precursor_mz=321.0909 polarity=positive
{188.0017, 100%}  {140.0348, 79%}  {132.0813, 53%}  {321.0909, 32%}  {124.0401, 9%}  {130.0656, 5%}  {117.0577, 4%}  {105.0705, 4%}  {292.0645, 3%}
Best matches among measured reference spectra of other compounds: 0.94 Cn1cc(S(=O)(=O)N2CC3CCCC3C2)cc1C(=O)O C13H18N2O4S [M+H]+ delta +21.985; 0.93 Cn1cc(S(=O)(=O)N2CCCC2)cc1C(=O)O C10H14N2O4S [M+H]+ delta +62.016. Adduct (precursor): [M+H]+. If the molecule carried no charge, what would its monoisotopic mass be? 320.0831. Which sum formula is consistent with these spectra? C15H16N2O4S. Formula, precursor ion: C15H17N2O4S+. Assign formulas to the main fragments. 188.0017 C6H6NO4S+, 132.0813 C9H10N+, 130.0656 C9H8N+, 124.0401 C6H6NO2+, 117.0577 C8H7N+. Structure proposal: c1(C(=O)O)cc(S(=O)(=O)N2CCc3ccccc3C2)cn1C. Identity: 1-methyl-4-(1,2,3,4-tetrahydroisoquinoline-2-sulfonyl)-1H-pyrrole-2-carboxylic acid. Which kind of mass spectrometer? Bruker timsTOF Pro 2. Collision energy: 20/40/60 eV combined. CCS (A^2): 170.9.
